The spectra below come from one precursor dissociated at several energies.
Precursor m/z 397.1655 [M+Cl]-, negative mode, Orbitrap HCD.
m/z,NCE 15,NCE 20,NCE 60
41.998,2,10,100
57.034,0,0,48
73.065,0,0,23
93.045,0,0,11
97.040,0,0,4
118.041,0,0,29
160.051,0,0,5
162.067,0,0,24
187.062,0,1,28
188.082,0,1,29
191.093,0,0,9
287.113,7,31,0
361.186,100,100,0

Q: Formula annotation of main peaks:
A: 287.113 C14H15N4O3-; 188.082 C10H10N3O-; 187.062 C9H7N4O-; 162.067 C8H8N3O-; 118.041 C6H4N3-; 93.045 C5H5N2-; 73.065 C4H9O-; 57.034 C3H5O-
Q: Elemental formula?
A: C18H26N4O4
Q: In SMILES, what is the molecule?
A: CC(C)C(=O)Nc1ncccc1C(=O)NC1CN(C(=O)OC(C)(C)C)C1
